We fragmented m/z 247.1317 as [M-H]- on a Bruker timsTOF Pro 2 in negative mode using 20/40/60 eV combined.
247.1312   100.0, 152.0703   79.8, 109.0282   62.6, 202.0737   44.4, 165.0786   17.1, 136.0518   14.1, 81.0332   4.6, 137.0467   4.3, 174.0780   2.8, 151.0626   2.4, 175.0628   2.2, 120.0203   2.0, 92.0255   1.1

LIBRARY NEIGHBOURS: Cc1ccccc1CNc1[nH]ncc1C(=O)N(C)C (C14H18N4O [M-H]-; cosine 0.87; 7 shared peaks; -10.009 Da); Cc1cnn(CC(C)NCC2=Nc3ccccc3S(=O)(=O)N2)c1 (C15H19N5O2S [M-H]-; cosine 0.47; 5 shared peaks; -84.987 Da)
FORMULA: C11H16N6O
FRAGMENTS: 202.0737 C9H8N5O-, 165.0786 C7H9N4O-, 152.0703 C6H8N4O-, 137.0467 C5H5N4O-, 136.0518 C6H6N3O-
SMILES: CN(C)C(=O)c1cn[nH]c1NCc1ccnn1C
